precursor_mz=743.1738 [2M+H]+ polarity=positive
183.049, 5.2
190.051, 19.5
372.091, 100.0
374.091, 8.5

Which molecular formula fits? C19H17NO5S
Q: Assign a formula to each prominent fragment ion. 190.051 C10H8NO3+; 183.049 C9H11O2S+
Give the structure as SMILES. CC(NC(=O)c1cc(=O)c2ccccc2o1)c1ccc(S(C)(=O)=O)cc1
MS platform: Bruker timsTOF Pro 2
Which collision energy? 40 eV
CCS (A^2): 245.0
